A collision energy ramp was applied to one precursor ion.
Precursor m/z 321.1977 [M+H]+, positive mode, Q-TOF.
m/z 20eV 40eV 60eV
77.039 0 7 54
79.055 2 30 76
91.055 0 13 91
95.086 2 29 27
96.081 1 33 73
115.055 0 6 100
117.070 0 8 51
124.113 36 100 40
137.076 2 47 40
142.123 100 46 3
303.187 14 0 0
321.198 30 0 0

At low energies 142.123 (C8H16NO+) dominates the spectrum; 115.055 (C9H7+) does so at high energies.
Fragment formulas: 303.187 C18H24FN2O+; 142.123 C8H16NO+; 137.076 C9H10F+; 124.113 C8H14N+; 117.070 C9H9+; 115.055 C9H7+; 96.081 C6H10N+; 95.086 C7H11+
Determine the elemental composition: C18H25FN2O2
Identified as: N-[2-(2-fluoro-5-methylphenyl)ethyl]-8-hydroxy-5-azaspiro[3.5]nonane-5-carboxamide
What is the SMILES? C(Cc1cc(C)ccc1F)NC(=O)N1CCC(O)CC12CCC2
